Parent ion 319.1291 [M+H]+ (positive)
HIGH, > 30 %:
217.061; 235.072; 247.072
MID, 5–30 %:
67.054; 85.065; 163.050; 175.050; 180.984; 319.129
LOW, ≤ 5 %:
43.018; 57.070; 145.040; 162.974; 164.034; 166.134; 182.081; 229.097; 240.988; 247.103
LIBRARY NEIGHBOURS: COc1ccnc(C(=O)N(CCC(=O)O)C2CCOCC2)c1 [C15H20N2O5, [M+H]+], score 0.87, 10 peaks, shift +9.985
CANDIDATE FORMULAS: C15H24FO2PS (-0.1 ppm), C16H18N2O5 (+0.8 ppm), C17H22N2S2 (-1.9 ppm), C9H16ClFN10 (-4.3 ppm), C15H23ClO5 (-5.0 ppm); 29 CHNOPSFCl formulas within 5 ppm
FORMULA: C16H18N2O5
SMILES: O=C(O)CCN(C(=O)c1nccc2occc12)C1CCOCC1
INSTRUMENT: Orbitrap ID-X
COLLISION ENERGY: 20% (normalized)
